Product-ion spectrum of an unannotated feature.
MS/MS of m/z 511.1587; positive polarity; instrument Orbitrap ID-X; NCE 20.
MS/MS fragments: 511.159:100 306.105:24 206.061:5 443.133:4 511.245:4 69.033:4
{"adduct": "[M+H]+", "neutral_mass": "510.1515", "precursor_ion": "C26H22F3N4O4+", "fragments": "443.133 C22H18F3N4O3+, 306.105 C15H14F2N3O2+, 206.061 C11H9FNO2+, 69.033 C4H5O+", "formula": "C26H21F3N4O4", "rdbe": "17", "groups": "amide, benzene ring, pyridine, aryl fluoride", "name": "Altiratinib", "smiles": "O=C(Nc1cc(Oc2cc(F)c(NC(=O)C3(C(=O)Nc4ccc(F)cc4)CC3)cc2F)ccn1)C1CC1"}
